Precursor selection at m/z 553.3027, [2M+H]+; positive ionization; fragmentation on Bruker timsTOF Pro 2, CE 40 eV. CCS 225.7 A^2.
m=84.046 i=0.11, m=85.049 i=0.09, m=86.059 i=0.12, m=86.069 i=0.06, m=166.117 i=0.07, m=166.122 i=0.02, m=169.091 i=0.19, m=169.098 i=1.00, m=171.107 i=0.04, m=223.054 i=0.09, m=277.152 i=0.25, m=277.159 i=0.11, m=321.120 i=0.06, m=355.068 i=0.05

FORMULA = C15H20N2O3
PRECURSOR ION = C30H41N4O6+
FRAGMENTS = 169.098 C8H13N2O2+, 86.059 C4H8NO+
GROUPS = amide, lactam, benzene ring
SMILES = C(C)(COc1ccccc1C)NC(=O)C1CCC(=O)N1
